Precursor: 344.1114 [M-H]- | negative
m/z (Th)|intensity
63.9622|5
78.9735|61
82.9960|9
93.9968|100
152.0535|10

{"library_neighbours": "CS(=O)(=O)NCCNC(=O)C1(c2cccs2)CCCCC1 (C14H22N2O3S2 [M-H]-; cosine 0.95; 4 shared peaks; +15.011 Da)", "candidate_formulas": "C14H23N3O3S2 (+1.7 ppm), C17H19F4NS (+3.6 ppm), C14H17F6NO2 (+6.7 ppm), C14H16ClN9 (-8.8 ppm), C25H15NO (+9.6 ppm); 69 CHNOPSFCl formulas within 10 ppm", "formula": "C14H23N3O3S2", "precursor_ion": "C14H22N3O3S2-", "fragments": "152.0535 C8H10NS-; 93.9968 CH4NO2S-; 78.9735 HNO2S-", "name": "N-(2-methanesulfonamido-2-methylpropyl)-2-(thiophen-2-yl)pyrrolidine-1-carboxamide", "smiles": "CC(C)(CNC(=O)N1CCCC1c1cccs1)NS(C)(=O)=O", "instrument": "Bruker timsTOF Pro 2", "collision_energy": "60 eV", "ccs": "179.4"}
